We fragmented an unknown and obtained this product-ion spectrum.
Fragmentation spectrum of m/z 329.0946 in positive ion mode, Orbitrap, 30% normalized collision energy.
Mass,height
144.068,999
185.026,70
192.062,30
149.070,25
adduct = [M+H]+
neutral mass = 328.0882
precursor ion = C17H17N2O3S+
fragments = 144.068 C9H8N2+
formula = C17H16N2O3S
rdbe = 11
groups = methoxy; thioether; benzene ring
smiles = COc1ccc(-c2noc(CSc3ccccc3)n2)cc1OC
